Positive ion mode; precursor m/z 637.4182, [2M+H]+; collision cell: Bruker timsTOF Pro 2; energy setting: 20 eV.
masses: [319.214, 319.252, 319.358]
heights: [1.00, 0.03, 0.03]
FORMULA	C17H26N4O2
FRAGMENTS	319.214 C17H27N4O2+
RDBE	7
